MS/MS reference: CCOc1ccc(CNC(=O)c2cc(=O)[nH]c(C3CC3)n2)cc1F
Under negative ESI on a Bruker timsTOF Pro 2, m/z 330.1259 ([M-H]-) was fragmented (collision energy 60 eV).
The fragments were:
138.036,100
136.021,8
135.056,12
134.049,8
133.041,3
118.030,5
111.025,8
67.006,4
66.034,15
